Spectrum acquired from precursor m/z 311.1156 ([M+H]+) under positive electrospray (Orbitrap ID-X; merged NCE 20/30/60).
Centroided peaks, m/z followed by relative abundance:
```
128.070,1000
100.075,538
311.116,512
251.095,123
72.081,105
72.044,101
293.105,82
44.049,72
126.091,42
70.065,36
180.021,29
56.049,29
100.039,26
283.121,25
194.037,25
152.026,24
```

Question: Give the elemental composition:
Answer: C15H19ClN2O3
Question: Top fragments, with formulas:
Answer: 251.095 C13H16ClN2O+; 128.070 C6H10NO2+; 100.075 C5H10NO+; 72.081 C4H10N+; 72.044 C3H6NO+
Question: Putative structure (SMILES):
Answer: CCN1CCOC(CC(=O)Nc2ccc(C)c(Cl)c2)C1=O
